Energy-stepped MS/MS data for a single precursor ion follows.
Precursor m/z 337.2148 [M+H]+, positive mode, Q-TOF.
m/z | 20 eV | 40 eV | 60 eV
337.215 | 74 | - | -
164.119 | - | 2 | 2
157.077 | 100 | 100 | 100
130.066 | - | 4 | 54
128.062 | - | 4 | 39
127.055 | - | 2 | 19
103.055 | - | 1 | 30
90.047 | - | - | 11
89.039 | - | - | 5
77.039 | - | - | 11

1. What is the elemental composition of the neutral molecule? C19H24N6
2. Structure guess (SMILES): CC(C)c1nc2n(n1)CC(NCc1ccc(-n3cccn3)cc1)CC2
